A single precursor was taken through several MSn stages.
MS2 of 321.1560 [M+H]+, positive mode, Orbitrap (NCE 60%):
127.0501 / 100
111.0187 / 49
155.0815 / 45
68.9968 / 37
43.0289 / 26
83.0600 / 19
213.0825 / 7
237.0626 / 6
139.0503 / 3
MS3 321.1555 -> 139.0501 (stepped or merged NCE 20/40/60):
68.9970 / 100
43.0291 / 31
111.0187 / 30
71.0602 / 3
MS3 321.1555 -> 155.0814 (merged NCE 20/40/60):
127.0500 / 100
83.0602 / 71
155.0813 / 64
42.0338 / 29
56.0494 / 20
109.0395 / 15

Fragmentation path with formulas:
C15H21N4O4+ -(C9H14N2O2)-> C6H7N2O2+
C15H21N4O4+ -(C8H10N2O2)-> C7H11N2O2+
Question: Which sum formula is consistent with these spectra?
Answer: C15H20N4O4
Question: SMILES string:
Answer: CCOC(=O)c1cnn(-c2nc(OCC)cc(OCC)n2)c1C
